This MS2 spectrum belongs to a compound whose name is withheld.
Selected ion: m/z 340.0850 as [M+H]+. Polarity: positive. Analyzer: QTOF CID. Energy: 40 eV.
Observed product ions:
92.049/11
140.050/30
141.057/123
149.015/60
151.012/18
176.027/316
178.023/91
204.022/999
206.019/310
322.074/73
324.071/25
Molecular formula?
C18H14ClN3O2
Translate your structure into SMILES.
Cc1ccc2cc(Cl)cc(C(=O)Nc3cccc(C(N)=O)c3)c2n1
Identify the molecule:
N-(3-carbamoylphenyl)-6-chloro-2-methylquinoline-8-carboxamide
